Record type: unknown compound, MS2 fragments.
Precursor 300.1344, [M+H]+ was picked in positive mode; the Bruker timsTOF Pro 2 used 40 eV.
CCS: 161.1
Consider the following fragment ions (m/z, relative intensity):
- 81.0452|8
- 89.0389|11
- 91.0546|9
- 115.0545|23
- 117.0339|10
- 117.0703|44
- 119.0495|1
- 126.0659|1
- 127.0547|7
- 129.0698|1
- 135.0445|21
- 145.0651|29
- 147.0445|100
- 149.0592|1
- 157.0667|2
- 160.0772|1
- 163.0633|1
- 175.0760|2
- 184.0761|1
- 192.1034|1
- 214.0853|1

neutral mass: 299.1270
precursor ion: C16H18N3O3+
fragments: 147.0445 C9H7O2+; 145.0651 C10H9O+; 135.0445 C8H7O2+; 117.0703 C9H9+; 115.0545 C9H7+
formula: C16H17N3O3
rdbe: 10
groups: amide; benzene ring; pyrazole
smiles: O=C(Cn1cccn1)NCC1(c2ccc3c(c2)OCO3)CC1
